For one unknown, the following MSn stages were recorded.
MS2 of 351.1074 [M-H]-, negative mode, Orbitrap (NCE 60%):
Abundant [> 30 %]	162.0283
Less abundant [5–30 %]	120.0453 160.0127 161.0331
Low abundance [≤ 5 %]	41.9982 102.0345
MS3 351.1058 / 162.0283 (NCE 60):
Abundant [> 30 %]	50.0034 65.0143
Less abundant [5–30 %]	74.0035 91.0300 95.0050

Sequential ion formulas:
C16H14F3N4O2-, minus C11H11NO2 gives C5H3F3N3-
Neutral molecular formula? C16H15F3N4O2
Report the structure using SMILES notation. C(F)(F)(F)c1cnc(N2Cc3c(C(=O)NO)cccc3C2(C)C)cn1
